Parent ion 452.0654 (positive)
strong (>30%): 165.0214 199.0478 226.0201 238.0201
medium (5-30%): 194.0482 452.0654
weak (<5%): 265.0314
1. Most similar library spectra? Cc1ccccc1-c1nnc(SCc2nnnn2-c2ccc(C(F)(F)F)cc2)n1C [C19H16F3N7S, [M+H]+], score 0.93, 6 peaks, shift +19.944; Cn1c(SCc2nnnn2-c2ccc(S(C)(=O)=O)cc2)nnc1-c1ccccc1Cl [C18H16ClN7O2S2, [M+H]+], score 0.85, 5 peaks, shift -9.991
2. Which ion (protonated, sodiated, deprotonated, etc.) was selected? [M+H]+
3. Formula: C18H13ClF3N7S
4. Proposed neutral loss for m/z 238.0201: C8H5F3N4
5. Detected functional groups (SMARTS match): thioether, benzene ring, trifluoromethyl, aryl chloride
6. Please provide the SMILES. Cn1c(SCc2nnnn2-c2ccc(C(F)(F)F)cc2)nnc1-c1ccccc1Cl
7. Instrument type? Orbitrap ID-X
8. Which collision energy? NCE 20
